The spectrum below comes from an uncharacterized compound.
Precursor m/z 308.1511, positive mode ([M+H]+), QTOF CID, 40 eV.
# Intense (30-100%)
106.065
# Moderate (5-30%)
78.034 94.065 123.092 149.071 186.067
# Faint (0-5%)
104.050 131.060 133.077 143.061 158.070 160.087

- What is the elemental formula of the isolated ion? C17H18N5O+
- Interpreted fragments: 186.067 C10H8N3O+; 160.087 C9H10N3+; 149.071 C8H9N2O+; 143.061 C9H7N2+; 123.092 C7H11N2+; 106.065 C7H8N+; 94.065 C6H8N+; 78.034 C5H4N+
- What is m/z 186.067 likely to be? C10H8N3O+
- Which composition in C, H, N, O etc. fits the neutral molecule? C17H17N5O
- What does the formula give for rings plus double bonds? 12
- What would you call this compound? 3-(1-phenyl-1H-pyrazol-4-yl)-1-[2-(pyridin-2-yl)ethyl]urea
- Inferred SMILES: O=C(NCCc1ccccn1)Nc1cnn(-c2ccccc2)c1
